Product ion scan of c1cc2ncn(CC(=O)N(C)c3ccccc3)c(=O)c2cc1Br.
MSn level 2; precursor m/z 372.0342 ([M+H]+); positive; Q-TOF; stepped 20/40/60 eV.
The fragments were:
high [30-100%] at m/z 91.0544 [C7H7+] 120.0812 [C8H10N+] 148.0765 [C9H10NO+] 372.0344 [C17H15BrN3O2+].
mid [5-30%] at m/z 77.0388 [C6H5+] 79.0544 [C6H7+] 118.0657 [C8H8N+] 224.9665 [C8H6BrN2O+].
Collision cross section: 179.6
